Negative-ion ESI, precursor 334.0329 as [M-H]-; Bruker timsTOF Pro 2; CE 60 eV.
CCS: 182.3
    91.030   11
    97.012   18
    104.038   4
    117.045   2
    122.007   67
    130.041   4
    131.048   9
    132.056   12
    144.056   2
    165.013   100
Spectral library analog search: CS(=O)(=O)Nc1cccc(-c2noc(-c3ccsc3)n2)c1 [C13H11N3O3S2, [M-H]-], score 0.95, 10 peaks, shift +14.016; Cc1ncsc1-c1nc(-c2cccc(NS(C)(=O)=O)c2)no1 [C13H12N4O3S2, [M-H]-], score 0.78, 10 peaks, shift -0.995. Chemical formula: C14H13N3O3S2. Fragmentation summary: 165.013 C7H5N2OS-; 132.056 C7H6N3-; 130.041 C7H4N3-; 122.007 C6H4NS-; 97.012 C5H5S-. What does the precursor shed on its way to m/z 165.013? C7H7NO2S. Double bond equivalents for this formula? 10. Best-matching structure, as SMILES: Cc1cscc1-c1nc(-c2cccc(NS(C)(=O)=O)c2)no1.
